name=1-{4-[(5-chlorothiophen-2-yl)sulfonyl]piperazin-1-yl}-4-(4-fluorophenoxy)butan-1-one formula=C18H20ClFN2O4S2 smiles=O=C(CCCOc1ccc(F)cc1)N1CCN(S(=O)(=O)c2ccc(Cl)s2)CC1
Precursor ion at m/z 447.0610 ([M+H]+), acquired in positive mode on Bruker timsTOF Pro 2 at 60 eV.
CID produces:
69.0336	35 [C4H5O+]
85.0763	37 [C4H9N2+]
98.0601	21 [C5H8NO+]
99.0680	78 [C5H9NO+]
100.0759	100 [C5H10NO+]
104.9563	15
111.0632	20
112.0634	22 [C5H8N2O+]
112.0758	29 [C6H10NO+]
113.0836	15 [C6H11NO+]
114.0916	24 [C6H12NO+]
125.0402	42 [C7H6FO+]
126.0793	19 [C6H10N2O+]
126.0921	24 [C7H12NO+]
127.0995	27 [C7H13NO+]
132.9516	19
144.9516	19
153.1030	29
180.9187	39
